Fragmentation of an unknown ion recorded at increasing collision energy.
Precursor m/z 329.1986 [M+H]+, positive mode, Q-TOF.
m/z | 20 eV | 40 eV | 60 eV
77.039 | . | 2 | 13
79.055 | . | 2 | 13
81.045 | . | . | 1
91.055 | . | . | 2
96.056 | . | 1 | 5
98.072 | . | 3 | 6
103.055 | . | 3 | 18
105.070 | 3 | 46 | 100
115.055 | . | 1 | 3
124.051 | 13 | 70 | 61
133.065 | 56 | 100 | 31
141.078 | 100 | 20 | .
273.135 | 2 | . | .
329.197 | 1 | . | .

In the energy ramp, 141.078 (C5H9N4O+) starts as the base peak and 105.070 (C8H9+) ends as it.
Formula: C18H24N4O2
Smiles: Cc1cc(NC(=O)NC2CCOc3ccccc32)n(C(C)(C)C)n1
